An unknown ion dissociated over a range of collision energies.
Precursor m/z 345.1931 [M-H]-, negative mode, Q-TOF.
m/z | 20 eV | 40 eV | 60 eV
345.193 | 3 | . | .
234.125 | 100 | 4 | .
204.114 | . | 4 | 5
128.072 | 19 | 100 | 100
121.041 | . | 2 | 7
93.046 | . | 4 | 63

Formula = C18H26N4O3
Smiles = O=C(Nc1cnccc1CO)C1CCCN(C(=O)NC2CCCC2)C1
